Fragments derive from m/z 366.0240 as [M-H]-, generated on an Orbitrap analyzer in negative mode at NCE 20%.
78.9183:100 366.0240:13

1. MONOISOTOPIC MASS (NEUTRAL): 367.0320
2. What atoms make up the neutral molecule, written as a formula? C18H14BrN3O
3. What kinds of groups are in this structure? amide; benzene ring; pyridine; aryl bromide
4. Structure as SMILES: O=C(NCc1ccccc1Br)c1ccc(-c2cccnc2)nc1
5. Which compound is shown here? N-[(2-BROMOPHENYL)METHYL]-[2,3'-BIPYRIDINE]-5-CARBOXAMIDE
